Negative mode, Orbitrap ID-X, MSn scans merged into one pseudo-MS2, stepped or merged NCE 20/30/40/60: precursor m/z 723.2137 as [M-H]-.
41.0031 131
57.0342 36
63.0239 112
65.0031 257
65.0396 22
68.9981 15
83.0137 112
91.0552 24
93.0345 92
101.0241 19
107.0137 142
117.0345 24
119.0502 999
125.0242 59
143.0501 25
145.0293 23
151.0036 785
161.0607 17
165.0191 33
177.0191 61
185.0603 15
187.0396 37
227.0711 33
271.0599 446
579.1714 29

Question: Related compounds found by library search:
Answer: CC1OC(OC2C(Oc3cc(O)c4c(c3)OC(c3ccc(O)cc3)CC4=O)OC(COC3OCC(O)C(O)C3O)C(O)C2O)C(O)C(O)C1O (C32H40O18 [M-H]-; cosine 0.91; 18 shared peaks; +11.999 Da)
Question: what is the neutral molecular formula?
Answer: C33H40O18
Question: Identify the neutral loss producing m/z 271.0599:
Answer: C18H28O13
Question: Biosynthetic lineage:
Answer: Shikimates and Phenylpropanoids; Flavonoids
Question: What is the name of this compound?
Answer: Melitidin
Question: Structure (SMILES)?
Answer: CC1OC(OC2C(Oc3cc(O)c4c(c3)OC(c3ccc(O)cc3)CC4=O)OC(COC(=O)CC(C)(O)CC(=O)O)C(O)C2O)C(O)C(O)C1O
